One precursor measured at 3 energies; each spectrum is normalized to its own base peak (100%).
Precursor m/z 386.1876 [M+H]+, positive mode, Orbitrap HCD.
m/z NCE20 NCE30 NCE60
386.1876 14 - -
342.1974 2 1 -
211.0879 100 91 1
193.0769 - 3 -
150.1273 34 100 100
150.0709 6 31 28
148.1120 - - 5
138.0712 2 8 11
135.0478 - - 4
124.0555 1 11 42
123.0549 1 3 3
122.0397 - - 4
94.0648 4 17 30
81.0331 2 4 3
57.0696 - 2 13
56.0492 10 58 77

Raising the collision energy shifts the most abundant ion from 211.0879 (C10H12FN2O2+) to 150.1273 (C10H16N+).
{"fragments": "211.0879 C10H12FN2O2+, 150.1273 C10H16N+, 150.0709 C9H9FN+, 138.0712 C8H9FN+, 124.0555 C7H7FN+, 94.0648 C6H8N+, 57.0696 C4H9+, 56.0492 C3H6N+", "formula": "C21H24FN3O3", "smiles": "CC(C)(C)c1ccc(NC(=O)NCC2CN(c3ccc(F)cc3)C(=O)O2)cc1"}
